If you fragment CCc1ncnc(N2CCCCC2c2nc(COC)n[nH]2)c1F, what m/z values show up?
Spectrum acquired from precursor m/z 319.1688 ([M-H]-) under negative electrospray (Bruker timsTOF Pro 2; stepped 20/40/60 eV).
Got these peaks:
{299.164 = 100 "C15H19N6O-"; 140.063 = 37 "C6H7FN3-"; 225.090 = 19; 319.170 = 11 "C15H20FN6O-"; 178.099 = 8 "C9H12N3O-"; 125.040 = 7; 228.126 = 6; 199.075 = 4; 254.129 = 4; 147.068 = 3 "C7H7N4-"; 270.124 = 2 "C13H14N6O-"}
CCS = 179.0
